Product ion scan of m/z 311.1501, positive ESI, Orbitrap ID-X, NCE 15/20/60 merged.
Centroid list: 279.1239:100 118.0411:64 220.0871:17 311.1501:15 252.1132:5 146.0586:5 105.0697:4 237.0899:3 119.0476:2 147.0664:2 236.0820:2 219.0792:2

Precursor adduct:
[M+H]+
Molecular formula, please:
C17H18N4O2
Proposed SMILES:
COc1ccccc1C(CNc1ncnc2cnccc12)OC
